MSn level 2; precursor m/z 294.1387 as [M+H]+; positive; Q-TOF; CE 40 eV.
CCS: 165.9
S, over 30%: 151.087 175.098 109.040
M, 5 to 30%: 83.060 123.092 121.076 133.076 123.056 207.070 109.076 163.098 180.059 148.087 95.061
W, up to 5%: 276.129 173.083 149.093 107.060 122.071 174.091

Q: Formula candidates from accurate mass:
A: C13H19N5OS (+1.3 ppm), C11H21FN3O3P (+3.3 ppm), C9H19N5O6 (-7.2 ppm), C14H20N3O2P (+7.2 ppm); 21 CHNOPSFCl formulas within 10 ppm
Q: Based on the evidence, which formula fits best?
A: C13H19N5OS
Q: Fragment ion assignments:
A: 151.087 C8H11N2O+; 123.092 C7H11N2+; 121.076 C7H9N2+; 109.040 C5H5N2O+; 83.060 C4H7N2+
Q: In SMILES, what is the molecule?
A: CC(C)c1nsc(NC2CCOC2c2nccn2C)n1
Q: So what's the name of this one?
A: N-[(2S,3S)-2-(1-methyl-1H-imidazol-2-yl)oxolan-3-yl]-3-(propan-2-yl)-1,2,4-thiadiazol-5-amine
